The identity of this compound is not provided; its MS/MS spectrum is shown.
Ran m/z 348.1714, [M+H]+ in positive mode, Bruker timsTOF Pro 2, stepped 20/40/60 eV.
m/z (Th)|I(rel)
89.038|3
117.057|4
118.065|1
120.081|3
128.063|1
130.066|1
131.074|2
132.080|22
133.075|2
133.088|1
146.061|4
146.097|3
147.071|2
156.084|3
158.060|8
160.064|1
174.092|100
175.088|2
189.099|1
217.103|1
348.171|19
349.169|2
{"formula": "C21H21N3O2", "name": "1-methyl-N-[1-(2-oxo-1,2,3,4-tetrahydroquinolin-6-yl)ethyl]-1H-indole-2-carboxamide", "smiles": "CC(NC(=O)c1cc2ccccc2n1C)c1ccc2c(c1)CCC(=O)N2"}
